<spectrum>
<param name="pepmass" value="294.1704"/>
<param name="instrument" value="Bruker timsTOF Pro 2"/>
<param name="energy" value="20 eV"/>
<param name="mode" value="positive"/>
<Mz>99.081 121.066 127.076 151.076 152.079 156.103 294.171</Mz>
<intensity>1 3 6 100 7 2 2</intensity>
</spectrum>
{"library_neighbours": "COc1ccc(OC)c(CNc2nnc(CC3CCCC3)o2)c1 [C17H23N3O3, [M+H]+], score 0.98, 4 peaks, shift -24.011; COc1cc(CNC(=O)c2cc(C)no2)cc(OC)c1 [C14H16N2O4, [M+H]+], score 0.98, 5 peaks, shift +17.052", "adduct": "[M+H]+", "formula": "C16H23NO4", "diagnostic_ions": "121.066 = methoxybenzyl", "smiles": "COc1ccc(CNC(=O)C2CCCOC2C)c(OC)c1", "name": "N-[(2,4-dimethoxyphenyl)methyl]-2-methyloxane-3-carboxamide"}
